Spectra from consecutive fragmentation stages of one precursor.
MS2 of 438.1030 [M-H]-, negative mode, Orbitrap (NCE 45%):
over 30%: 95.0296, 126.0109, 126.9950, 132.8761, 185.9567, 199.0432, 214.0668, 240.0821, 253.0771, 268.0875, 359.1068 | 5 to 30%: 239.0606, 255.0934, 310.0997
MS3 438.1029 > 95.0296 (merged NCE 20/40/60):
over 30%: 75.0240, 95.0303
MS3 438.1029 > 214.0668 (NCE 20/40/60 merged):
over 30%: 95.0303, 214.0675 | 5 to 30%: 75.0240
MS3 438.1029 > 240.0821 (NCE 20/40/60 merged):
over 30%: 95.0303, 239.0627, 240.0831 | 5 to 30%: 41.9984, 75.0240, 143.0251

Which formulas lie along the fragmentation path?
C23H18ClFN3O3- -(C17H14ClN3O3)-> C6H4F-
FORMULA: C23H19ClFN3O3
SMILES: CC(=NNC(=O)COc1ccccc1Cl)c1ccc(NC(=O)c2cccc(F)c2)cc1
NAME: N-(4-{N-[(2-chlorophenoxy)acetyl]ethanehydrazonoyl}phenyl)-3-fluorobenzamide
